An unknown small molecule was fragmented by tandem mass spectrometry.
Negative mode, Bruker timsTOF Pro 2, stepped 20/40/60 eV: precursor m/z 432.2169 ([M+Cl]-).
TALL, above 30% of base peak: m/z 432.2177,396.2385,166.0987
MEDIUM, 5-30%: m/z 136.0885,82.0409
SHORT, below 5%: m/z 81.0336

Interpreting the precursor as [M+Cl]- gives M = 432.2169 - 34.9694, i.e. 397.2475 Da.
Neutral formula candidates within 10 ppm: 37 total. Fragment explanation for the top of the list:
C22H31N5O2 -0.7 ppm, 100%
C17H32ClN9 +1.5 ppm, 100%
C21H35NO6 +2.7 ppm, 100%
Fragment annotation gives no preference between C22H31N5O2 and C17H32ClN9; C22H31N5O2 is the formula (-0.7 ppm, RDBE 10).
Observed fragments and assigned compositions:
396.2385 C22H30N5O2-, loss of hydrogen chloride (ClH)
166.0987 C8H12N3O-, loss of C14H19ClN2O
136.0885 C7H10N3-, loss of C15H21ClN2O2
82.0409 C3H4N3-, loss of C19H27ClN2O2
81.0336 C5H5O-, loss of C17H26ClN5O
Compound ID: 1-[2-methyl-2-(1,2,3,4-tetrahydroisoquinolin-2-yl)propyl]-3-{1-[(oxolan-3-yl)methyl]-1H-pyrazol-5-yl}urea; molecular formula C22H31N5O2; SMILES CC(C)(CNC(=O)Nc1ccnn1CC1CCOC1)N1CCc2ccccc2C1
Chiral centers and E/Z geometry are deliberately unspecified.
